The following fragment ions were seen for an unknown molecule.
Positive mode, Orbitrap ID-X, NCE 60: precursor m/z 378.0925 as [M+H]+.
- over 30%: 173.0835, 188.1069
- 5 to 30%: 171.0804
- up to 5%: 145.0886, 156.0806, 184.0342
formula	C19H20ClNO3S
groups	methoxy, aniline nitrogen, sulfonamide, benzene ring, aryl chloride
smiles	COc1cccc2c1N(S(=O)(=O)c1ccc(Cl)cc1)C(C)(C)C=C2C
